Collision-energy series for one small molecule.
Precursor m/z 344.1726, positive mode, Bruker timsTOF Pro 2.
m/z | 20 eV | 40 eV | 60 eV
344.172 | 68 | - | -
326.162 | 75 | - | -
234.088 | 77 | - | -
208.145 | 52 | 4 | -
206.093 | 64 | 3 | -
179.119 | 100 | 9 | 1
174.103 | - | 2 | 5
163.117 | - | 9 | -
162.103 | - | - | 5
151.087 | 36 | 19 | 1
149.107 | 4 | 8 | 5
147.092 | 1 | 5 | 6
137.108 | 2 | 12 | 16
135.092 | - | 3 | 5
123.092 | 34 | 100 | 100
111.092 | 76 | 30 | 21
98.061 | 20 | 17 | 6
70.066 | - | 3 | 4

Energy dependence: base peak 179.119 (C10H15N2O+) at low CE -> 123.092 (C7H11N2+) at high CE.
Ionization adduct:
[M+H]+
What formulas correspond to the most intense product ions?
326.162 C17H20N5O2+, 234.088 C11H12N3O3+, 208.145 C11H18N3O+, 206.093 C10H12N3O2+, 179.119 C10H15N2O+, 151.087 C8H11N2O+, 137.108 C8H13N2+, 123.092 C7H11N2+
MolecularFormula:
C17H21N5O3
Identify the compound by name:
(2R,3S)-N-{[3-(furan-2-yl)-1,2,4-oxadiazol-5-yl]methyl}-2-(1,3,5-trimethyl-1H-pyrazol-4-yl)oxolan-3-amine
Tentative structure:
Cc1nn(C)c(C)c1C1OCCC1NCc1nc(-c2ccco2)no1
